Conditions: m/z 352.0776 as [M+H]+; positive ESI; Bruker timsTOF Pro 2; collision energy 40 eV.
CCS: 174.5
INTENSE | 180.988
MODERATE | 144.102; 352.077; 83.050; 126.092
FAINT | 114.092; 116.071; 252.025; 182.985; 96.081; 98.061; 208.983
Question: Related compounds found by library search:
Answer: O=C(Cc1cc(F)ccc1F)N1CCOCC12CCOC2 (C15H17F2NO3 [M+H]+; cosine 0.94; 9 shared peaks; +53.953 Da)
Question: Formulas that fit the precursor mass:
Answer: C17H18ClNO3S (+2.1 ppm), C23H10FNO2 (+2.2 ppm), C11H19ClN5O2PS (+5.0 ppm), C13H14N5O5P (-8.4 ppm), C9H19F2N3O5S2 (-8.8 ppm); 108 CHNOPSFCl formulas within 10 ppm
Question: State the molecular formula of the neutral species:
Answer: C17H18ClNO3S
Question: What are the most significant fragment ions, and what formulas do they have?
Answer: 180.988 C9H6ClS+; 144.102 C7H14NO2+; 126.092 C7H12NO+; 114.092 C6H12NO+; 83.050 C5H7O+
Question: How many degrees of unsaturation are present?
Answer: 9
Question: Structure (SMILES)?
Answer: c1c(Cl)ccc2scc(CC(=O)N3CCOCC34CCOC4)c12
